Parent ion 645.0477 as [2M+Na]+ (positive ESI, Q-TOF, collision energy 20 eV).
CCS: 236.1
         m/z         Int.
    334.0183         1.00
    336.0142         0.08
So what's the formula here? C13H13NO4S2. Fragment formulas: 334.0183 C13H13NNaO4S2+.
